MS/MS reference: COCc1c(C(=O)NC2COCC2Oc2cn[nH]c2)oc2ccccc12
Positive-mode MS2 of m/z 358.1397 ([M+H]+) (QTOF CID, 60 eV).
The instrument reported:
over 30%	144.0448, 131.0498, 159.0442, 103.0544, 185.0467, 168.0446, 186.0547, 140.0499
